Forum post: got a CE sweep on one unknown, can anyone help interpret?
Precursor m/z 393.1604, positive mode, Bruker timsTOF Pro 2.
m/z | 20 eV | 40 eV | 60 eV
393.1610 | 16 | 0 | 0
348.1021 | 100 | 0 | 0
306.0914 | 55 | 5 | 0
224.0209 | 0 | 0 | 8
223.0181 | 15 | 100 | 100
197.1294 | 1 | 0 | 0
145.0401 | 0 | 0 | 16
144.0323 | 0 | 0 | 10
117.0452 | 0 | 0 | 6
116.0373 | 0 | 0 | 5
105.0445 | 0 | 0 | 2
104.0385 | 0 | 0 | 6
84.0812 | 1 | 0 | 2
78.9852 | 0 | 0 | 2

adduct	[M+H]+
fragments	348.1021 C16H18N3O4S+, 306.0914 C14H16N3O3S+, 145.0401 C8H5N2O+
formula	C18H24N4O4S
smiles	CCNC(=O)CC1CCCCN1C(=O)c1nc(S(C)(=O)=O)n2ccccc12
name	N-ethyl-2-(1-{3-methanesulfonylimidazo[1,5-a]pyridine-1-carbonyl}piperidin-2-yl)acetamide
